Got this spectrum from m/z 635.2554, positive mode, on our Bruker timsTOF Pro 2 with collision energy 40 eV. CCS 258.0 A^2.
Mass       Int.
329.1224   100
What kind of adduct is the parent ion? [2M+Na]+. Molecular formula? C14H18N4O4. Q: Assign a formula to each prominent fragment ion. 329.1224 C14H18N4NaO4+.
